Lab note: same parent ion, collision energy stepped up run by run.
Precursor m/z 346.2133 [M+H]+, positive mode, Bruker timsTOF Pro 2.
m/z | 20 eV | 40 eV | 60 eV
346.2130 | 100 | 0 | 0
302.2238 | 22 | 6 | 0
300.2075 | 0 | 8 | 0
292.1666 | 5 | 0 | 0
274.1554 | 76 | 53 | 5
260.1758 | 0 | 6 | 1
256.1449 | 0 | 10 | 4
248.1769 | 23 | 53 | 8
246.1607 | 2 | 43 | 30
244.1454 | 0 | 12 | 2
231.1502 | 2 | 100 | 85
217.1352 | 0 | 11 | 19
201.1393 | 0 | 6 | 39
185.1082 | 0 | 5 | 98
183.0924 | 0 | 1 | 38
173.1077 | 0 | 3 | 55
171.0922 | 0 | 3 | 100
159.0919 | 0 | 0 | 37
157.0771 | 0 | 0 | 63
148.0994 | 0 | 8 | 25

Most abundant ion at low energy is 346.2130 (C19H28N3O3+); at high energy it is 171.0922 (C11H11N2+).
Formula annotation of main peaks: 302.2238 C18H28N3O+; 274.1554 C15H20N3O2+; 256.1449 C15H18N3O+; 248.1769 C14H22N3O+; 246.1607 C14H20N3O+; 244.1454 C14H18N3O+; 231.1502 C14H19N2O+; 217.1352 C13H17N2O+. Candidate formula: C19H27N3O3. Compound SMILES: O=C(OC1CCC1)N1CCC(c2nccc(C3CCOCC3)n2)CC1.
